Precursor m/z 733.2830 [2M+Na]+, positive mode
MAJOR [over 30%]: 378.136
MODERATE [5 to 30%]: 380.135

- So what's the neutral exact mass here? 355.1467
- From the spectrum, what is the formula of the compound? C18H21N5OS
- What's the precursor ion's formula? C36H42N10NaO2S2+
- Instrument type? Bruker timsTOF Pro 2
- Energy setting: 20 eV
- Collision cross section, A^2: 269.8
